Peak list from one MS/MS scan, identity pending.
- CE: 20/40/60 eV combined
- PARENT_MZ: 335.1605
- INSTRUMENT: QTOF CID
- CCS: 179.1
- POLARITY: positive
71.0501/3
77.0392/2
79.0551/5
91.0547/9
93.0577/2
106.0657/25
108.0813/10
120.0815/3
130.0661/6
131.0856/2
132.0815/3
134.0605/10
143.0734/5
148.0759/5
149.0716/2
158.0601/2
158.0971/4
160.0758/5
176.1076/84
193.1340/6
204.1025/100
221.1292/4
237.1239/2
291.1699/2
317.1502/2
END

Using [M+H]+, the arithmetic 335.1605 - 1.0073 gives 334.1532 Da for M.
formula_candidates=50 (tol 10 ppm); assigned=C17H22N2O5; error=+1.1 ppm; rdbe=8
Breaking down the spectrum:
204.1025 C12H14NO2+, loss of C5H9NO3
193.1340 C11H17N2O+, loss of C6H6O4
176.1076 C11H14NO+, loss of C6H9NO4
148.0759 C9H10NO+, loss of C8H13NO4
134.0605 C8H8NO+, loss of C9H15NO4
130.0661 C9H8N+, loss of C8H15NO5
108.0813 C7H10N+, loss of C10H13NO5
106.0657 C7H8N+, loss of C10H15NO5
91.0547 C7H7+, loss of C10H16N2O5; benzyl/tropylium
Our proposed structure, CC(C)(C(=O)O)C(=O)NCc1cccc(NC(=O)C2CCCO2)c1, matches the formula C17H22N2O5.
